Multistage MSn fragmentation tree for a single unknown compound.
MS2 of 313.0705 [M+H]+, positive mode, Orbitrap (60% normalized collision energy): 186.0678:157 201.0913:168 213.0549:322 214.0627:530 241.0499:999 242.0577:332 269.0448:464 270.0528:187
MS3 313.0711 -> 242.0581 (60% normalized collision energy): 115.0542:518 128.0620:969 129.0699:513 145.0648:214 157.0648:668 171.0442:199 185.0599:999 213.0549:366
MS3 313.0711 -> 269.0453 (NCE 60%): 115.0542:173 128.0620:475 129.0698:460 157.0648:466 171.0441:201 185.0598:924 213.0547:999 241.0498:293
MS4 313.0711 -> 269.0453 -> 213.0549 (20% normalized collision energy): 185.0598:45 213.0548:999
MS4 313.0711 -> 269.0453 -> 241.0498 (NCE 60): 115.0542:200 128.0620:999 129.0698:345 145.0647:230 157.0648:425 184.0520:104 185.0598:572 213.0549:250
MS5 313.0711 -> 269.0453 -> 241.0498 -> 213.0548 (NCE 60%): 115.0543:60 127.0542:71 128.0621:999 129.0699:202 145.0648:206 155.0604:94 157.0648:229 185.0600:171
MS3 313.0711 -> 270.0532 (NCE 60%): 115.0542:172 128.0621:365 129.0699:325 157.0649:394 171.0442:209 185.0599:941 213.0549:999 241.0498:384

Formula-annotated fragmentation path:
C17H13O6+ -(C3H3O2)-> C14H10O4+
C17H13O6+ -(C2H4O)-> C15H9O5+ -(C2O2)-> C13H9O3+
C17H13O6+ -(C2H4O)-> C15H9O5+ -(CO)-> C14H9O4+ -(CO)-> C13H9O3+
C17H13O6+ -(C2H3O)-> C15H10O5+
FORMULA	C17H12O6
CLASS	Coumarins and derivatives / Furanocoumarins
SMILES	COc1cc2c(c3oc(=O)c4c(c13)CCC4=O)C1C=COC1O2
NAME	AFLATOXIN B1
